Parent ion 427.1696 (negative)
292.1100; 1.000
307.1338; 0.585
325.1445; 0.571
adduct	[M+Cl]-
neutral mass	392.1999
formula	C22H29FO5
smiles	CC1CC2C3CCC4=CC(=O)C=CC4(C)C3(F)C(O)CC2(C)C1(O)C(=O)CO
instrument	Orbitrap ID-X
collision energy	NCE 60
